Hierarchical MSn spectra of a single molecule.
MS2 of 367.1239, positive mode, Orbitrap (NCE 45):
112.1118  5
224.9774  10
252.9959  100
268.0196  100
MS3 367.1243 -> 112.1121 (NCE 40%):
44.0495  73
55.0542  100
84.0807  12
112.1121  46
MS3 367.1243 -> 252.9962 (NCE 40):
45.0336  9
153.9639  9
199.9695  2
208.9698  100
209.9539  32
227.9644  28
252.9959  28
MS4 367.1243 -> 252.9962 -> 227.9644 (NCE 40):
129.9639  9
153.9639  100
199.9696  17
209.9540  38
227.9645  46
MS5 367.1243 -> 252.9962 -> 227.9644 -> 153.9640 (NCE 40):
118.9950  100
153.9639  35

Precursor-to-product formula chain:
C18H24ClN2O2S+ -(C11H10ClNO2S)-> C7H14N+
C18H24ClN2O2S+ -(C7H16N)-> C11H8ClNO2S+
Question: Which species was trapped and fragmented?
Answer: [M+H]+
Question: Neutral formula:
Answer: C18H23ClN2O2S
Question: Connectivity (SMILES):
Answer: COc1c(C(=O)NCCN2CCCCC2C)sc2cc(Cl)ccc12
